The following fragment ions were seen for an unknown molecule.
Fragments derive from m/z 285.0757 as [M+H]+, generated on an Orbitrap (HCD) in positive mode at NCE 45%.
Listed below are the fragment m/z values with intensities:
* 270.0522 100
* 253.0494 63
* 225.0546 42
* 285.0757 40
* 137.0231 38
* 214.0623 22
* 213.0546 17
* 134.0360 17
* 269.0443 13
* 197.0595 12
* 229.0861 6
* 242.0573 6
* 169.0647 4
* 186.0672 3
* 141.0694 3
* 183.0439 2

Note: [M+H]+ assumed; M = 285.0757 - 1.0073 = 284.0684 Da.
Considering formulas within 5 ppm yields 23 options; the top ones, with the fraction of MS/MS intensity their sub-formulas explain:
C16H12O5 -0.2 ppm, 100%
C7H14FN4O5P -0.6 ppm, 89%
C14H14F2O2S +0.6 ppm, 96%
C8H14ClFN4O4 -1.2 ppm, 82%
Best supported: C16H12O5, mass error -0.2 ppm, RDBE 11.
Interpreting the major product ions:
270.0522 C15H10O5+, loss of a methyl radical (CH3)
269.0443 C15H9O5+, loss of CH4
253.0494 C15H9O4+, loss of methanol (CH4O)
225.0546 C14H9O3+, loss of C2H4O2
134.0360 C8H6O2+, loss of C8H7O3
Fragmentation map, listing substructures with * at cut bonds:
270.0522 *Oc1cc(-c2coc3cc(O)ccc3c2=O)ccc1O
269.0443 *Oc1cc(-c2coc3cc(O)ccc3c2=O)ccc1O
253.0494 *c1cc(-c2coc3cc(O)ccc3c2=O)ccc1O
It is 3'-Methoxydaidzein, C16H12O5; SMILES string COc1cc(-c2coc3cc(O)ccc3c2=O)ccc1O.
Which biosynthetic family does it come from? Shikimates and Phenylpropanoids > Isoflavonoids > Isoflavones
Which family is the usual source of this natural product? Fabaceae
